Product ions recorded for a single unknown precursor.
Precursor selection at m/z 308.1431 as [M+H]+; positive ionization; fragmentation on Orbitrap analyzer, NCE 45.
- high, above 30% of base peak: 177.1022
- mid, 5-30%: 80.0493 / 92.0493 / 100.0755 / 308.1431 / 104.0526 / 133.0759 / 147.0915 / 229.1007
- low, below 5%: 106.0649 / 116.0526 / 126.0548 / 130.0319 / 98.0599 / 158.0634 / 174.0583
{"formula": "C15H21N3O2S", "smiles": "O1CCN(Cc2ccncc2)CC1C(=O)N1CCSCC1"}
